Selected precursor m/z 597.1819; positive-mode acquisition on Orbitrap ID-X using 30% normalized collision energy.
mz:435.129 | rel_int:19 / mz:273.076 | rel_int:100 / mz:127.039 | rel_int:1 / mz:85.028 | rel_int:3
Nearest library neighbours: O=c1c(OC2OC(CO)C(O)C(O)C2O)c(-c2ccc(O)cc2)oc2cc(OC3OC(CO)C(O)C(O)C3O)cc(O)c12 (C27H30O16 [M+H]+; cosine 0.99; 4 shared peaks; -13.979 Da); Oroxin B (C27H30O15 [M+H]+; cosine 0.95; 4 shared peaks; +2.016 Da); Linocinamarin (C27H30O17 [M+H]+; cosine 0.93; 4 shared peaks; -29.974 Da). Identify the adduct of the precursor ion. [M+H]+. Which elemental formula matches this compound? C27H32O15. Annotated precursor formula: C27H33O15+. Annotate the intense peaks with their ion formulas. 435.129 C21H23O10+, 273.076 C15H13O5+. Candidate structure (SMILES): COc1cc(OC2OC(COC3OC(CO)C(O)C(O)C3O)C(O)C(O)C2O)c2c(c1)cc(O)c1c(=O)cc(C)oc12. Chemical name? Isorubrofusarin-6-O-|A-gentiobioside. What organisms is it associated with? Senna tora, Senna obtusifolia.
